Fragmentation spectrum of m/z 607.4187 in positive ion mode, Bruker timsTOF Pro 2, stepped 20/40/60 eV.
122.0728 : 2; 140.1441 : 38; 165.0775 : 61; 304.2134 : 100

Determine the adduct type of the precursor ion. [2M+H]+
Based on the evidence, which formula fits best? C16H25N5O
Which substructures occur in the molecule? urea, piperidine
Putative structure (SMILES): O=C(NCc1nnc2n1CCC2)N1CCC2CCCCC2C1
